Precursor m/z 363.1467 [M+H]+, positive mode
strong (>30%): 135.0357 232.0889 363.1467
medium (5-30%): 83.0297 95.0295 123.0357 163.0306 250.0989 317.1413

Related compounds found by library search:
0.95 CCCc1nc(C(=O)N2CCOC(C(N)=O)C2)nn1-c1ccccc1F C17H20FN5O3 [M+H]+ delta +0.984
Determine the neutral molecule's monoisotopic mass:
362.1390
Top-ranked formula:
C17H19FN4O4
Determine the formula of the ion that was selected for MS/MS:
C17H20FN4O4+
Assigned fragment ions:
317.1413 C16H18FN4O2+; 232.0889 C12H11FN3O+; 95.0295 C6H4F+
Substance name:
4-[1-(2-fluorophenyl)-5-propyl-1H-1,2,4-triazole-3-carbonyl]morpholine-2-carboxylic acid
What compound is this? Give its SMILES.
CCCc1nc(C(=O)N2CCOC(C(=O)O)C2)nn1-c1ccccc1F
MS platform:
Bruker timsTOF Pro 2
Which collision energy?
stepped 20/40/60 eV
Collision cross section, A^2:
183.1
